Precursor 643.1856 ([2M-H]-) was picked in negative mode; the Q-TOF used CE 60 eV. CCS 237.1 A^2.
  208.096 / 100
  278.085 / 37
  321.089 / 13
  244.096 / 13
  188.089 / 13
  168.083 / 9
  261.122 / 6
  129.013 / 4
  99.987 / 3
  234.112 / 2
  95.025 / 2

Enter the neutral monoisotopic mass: 322.0963. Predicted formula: C13H17F3N2O2S. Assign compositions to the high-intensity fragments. 208.096 C9H13F3NO-; 188.089 C9H12F2NO-; 168.083 C9H11FNO-. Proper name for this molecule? N-[(2-oxo-2,3-dihydro-1,3-thiazol-4-yl)methyl]-2-[4-(trifluoromethyl)cyclohexyl]acetamide. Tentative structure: O=C(CC1CCC(C(F)(F)F)CC1)NCc1csc(=O)[nH]1.
